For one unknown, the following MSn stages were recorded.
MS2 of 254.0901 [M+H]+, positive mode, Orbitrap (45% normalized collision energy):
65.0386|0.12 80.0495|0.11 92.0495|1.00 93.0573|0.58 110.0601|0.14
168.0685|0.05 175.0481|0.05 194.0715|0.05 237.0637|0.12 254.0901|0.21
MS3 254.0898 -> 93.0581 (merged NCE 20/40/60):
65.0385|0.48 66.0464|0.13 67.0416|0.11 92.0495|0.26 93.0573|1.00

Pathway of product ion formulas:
C12H11F3N3+ -(C6H4F3N2)-> C6H7N+
FORMULA: C12H10F3N3
SMILES: FC(F)(F)c1ccnc(NCc2cccnc2)c1
